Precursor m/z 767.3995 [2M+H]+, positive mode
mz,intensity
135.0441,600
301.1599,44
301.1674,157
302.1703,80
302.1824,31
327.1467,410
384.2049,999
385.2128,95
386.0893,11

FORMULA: C20H25N5O3
RDBE: 11
GROUPS: amide, methoxy, urea, benzene ring, piperidine, pyrazole
SMILES: COc1ccc(C(=O)Nc2c[nH]nc2C2CCCN(C(=O)NC3CC3)C2)cc1
INSTRUMENT: Bruker timsTOF Pro 2
COLLISION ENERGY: 40 eV
CCS: 288.4
